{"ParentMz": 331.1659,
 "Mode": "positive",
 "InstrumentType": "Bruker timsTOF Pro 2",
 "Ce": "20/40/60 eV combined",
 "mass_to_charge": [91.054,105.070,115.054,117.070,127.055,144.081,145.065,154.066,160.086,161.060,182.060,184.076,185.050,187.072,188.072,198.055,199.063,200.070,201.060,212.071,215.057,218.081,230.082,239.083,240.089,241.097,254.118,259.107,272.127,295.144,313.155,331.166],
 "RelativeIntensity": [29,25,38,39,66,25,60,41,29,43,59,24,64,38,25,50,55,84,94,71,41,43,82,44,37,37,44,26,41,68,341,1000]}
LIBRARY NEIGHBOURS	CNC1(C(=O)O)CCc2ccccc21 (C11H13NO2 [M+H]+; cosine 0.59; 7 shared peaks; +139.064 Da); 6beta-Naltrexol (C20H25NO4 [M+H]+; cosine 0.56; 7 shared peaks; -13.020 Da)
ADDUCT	[M+H]+
CANDIDATE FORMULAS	C18H22N2O4 (+2.0 ppm), C19H18N6 (-2.0 ppm), C13H23ClN6O2 (+4.6 ppm), C10H27ClN6O2S (-5.6 ppm), C19H23FN2S (+6.1 ppm); 47 CHNOPSFCl formulas within 10 ppm
FORMULA	C18H22N2O4
FRAGMENTS	313.155 C18H21N2O3+, 295.144 C18H19N2O2+, 230.082 C13H12NO3+, 212.071 C13H10NO2+, 200.070 C12H10NO2+, 199.063 C12H9NO2+, 182.060 C12H8NO+, 145.065 C10H9O+
RDBE	9
SMILES	c1c(Oc2cccc(OCC(O)CC)c2C)ccnc1C(=O)NC
